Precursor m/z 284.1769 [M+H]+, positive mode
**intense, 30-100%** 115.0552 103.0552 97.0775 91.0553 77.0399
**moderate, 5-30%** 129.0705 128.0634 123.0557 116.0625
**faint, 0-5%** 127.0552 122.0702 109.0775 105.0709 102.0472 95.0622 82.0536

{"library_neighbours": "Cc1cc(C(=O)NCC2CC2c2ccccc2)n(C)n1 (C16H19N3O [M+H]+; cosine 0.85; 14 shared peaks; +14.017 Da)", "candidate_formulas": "C16H26ClNO (-2.4 ppm), C17H21N3O (+4.1 ppm), C13H27ClFNO2 (-6.4 ppm), C10H18FN9 (+9.5 ppm); 14 CHNOPSFCl formulas within 10 ppm", "formula": "C17H21N3O", "precursor_ion": "C17H22N3O+", "fragments": "115.0552 C9H7+; 103.0552 C8H7+; 97.0775 C5H9N2+; 91.0553 C7H7+; 77.0399 C6H5+", "smiles": "Cc1cnn(C)c1C(=O)N(C)CC1(c2ccccc2)CC1", "instrument": "Bruker timsTOF Pro 2", "collision_energy": "60 eV"}
